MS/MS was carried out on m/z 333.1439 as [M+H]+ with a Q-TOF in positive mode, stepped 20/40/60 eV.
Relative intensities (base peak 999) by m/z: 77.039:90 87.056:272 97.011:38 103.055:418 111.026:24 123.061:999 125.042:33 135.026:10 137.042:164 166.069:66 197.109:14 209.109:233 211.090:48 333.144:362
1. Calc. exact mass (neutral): 332.1359
2. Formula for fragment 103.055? C8H7+
3. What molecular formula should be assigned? C18H21FN2OS
4. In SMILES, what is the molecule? CC(NC(=O)CN1CCc2sccc2C1C)c1ccc(F)cc1
5. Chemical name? N-[1-(4-fluorophenyl)ethyl]-2-{4-methyl-4H,5H,6H,7H-thieno[3,2-c]pyridin-5-yl}acetamide
